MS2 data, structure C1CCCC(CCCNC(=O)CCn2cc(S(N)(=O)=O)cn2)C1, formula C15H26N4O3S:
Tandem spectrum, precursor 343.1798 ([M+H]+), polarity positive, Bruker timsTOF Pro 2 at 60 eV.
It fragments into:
| m/z | rel. int. | ion |
|---|---|---|
| 69.0708 | 151 | C5H9+ |
| 72.0450 | 433 | C3H6NO+ |
| 79.0546 | 379 | C6H7+ |
| 81.0706 | 999 | C6H9+ |
| 83.0860 | 877 | C6H11+ |
| 93.0453 | 121 | C5H5N2+ |
| 114.9967 | 486 | C3H3N2OS+ |
| 121.0409 | 227 | C6H5N2O+ |
| 123.1178 | 136 | C9H15+ |
| 130.9922 | 309 | C3H3N2O2S+ |
| 149.0025 | 113 |  |
| 196.1706 | 732 | C12H22NO+ |
